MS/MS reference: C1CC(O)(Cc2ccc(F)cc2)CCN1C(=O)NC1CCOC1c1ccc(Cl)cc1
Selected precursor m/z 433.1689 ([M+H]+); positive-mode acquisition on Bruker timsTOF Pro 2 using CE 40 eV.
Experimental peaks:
strong (>30%): 109.0451 147.0610 175.0925 192.1191 218.0982
medium (5-30%): 140.0710 149.0764 150.0729 161.0763 163.0924 173.0767 236.1090
CCS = 211.3
